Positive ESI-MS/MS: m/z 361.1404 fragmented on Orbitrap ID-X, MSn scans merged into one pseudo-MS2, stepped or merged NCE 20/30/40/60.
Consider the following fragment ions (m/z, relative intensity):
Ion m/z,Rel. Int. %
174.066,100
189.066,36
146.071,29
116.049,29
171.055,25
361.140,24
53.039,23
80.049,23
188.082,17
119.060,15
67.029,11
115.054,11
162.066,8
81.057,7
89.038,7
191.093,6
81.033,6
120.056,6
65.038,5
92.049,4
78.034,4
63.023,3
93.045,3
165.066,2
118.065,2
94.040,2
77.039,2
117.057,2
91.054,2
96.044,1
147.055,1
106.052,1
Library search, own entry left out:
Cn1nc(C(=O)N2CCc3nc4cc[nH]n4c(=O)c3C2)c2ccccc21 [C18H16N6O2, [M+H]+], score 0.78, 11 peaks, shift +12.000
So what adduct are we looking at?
[M+H]+
Possible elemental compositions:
C11H26ClN4O5P (+0.5 ppm), C19H16N6O2 (-1.0 ppm), C11H18ClFN10O (-1.8 ppm), C18H20F4O3 (-4.8 ppm); 48 CHNOPSFCl formulas within 5 ppm
Neutral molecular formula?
C19H16N6O2
Fragmentation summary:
191.093 C9H11N4O+, 188.082 C10H10N3O+, 174.066 C9H8N3O+, 171.055 C10H7N2O+, 162.066 C8H8N3O+, 146.071 C8H8N3+, 120.056 C6H6N3+, 67.029 C3H3N2+
Functional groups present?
amide; benzene ring; pyrazole; pyrimidine
Canonical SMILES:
O=C(c1cc(-c2ccccc2)n[nH]1)N1CCc2nc3cc[nH]n3c(=O)c2C1
Structure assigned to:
7-[(3-phenyl-1H-pyrazol-5-yl)carbonyl]-5,6,7,8-tetrahydropyrazolo[1,5-a]pyrido[4,3-d]pyrimidin-9(1H)-one
